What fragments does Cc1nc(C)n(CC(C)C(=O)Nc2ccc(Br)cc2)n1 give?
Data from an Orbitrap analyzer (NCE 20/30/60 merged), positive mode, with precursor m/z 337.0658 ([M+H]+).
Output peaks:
```
69.033:6;
98.071:59;
166.097:7;
169.960:54;
197.955:15;
240.001:40;
249.997:10;
337.066:100
```
